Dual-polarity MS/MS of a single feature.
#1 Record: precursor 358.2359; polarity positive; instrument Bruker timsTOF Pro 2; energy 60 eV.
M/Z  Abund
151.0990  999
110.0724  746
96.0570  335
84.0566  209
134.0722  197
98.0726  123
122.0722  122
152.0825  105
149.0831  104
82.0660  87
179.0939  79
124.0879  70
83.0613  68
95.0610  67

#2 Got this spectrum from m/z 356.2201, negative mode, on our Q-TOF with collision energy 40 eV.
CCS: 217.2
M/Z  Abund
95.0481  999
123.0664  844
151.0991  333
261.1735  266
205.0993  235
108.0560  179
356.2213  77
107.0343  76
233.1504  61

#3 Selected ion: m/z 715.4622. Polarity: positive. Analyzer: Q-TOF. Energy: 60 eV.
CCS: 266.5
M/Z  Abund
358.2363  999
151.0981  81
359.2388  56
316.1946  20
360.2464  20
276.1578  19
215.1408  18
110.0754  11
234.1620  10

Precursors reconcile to 357.2286 from 358.2359 as [M+H]+; 357.2274 from 356.2201 as [M-H]-; 357.2275 from 715.4622 as [2M+H]+.
Question: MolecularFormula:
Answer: C18H27N7O
Question: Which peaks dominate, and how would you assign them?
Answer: from the [M+H]+ precursor, 151.0990 C7H11N4+, 134.0722 C7H8N3+, 110.0724 C5H8N3+, 96.0570 C4H6N3+, 84.0566 C3H6N3+
Question: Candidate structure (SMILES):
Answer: Cc1nnc2n1CC(C(=O)Nc1cn(C)nc1C1CCCCC1)N(C)C2
